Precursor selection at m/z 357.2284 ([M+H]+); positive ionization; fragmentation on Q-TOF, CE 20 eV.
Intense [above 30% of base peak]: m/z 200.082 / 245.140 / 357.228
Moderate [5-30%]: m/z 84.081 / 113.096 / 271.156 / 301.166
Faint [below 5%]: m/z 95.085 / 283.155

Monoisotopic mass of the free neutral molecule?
356.2212
Molecular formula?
C20H28N4O2
Major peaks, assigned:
301.166 C16H21N4O2+, 245.140 C13H17N4O+, 200.082 C11H10N3O+, 113.096 C7H13O+, 84.081 C5H10N+
Identity:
N-(2,2-dimethyloxan-4-yl)-N-ethyl-3-[(1-methyl-1H-pyrazol-4-yl)amino]benzamide
Report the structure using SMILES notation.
CCN(C(=O)c1cccc(Nc2cnn(C)c2)c1)C1CCOC(C)(C)C1
